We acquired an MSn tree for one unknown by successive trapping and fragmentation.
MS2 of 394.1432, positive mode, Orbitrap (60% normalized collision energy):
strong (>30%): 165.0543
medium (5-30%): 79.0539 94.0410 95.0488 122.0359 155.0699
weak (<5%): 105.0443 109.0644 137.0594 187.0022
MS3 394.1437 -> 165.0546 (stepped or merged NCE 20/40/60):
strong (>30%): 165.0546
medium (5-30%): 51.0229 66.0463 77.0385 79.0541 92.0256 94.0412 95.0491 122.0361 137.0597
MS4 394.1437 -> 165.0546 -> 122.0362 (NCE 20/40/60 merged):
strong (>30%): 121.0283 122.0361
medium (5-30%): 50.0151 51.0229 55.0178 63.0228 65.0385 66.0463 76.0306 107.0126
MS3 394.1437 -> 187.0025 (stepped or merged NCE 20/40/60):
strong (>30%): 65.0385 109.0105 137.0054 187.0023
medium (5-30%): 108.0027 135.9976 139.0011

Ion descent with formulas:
C18H24N3O5S+ -(C9H15N3O2S)-> C9H9O3+ -(C2H3O)-> C7H6O2+
Which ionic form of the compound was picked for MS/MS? [M+H]+
Which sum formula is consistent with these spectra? C18H23N3O5S
SMILES: COc1ccc(C(=O)N2CCC(S(=O)(=O)c3nccn3C)CC2)cc1OC
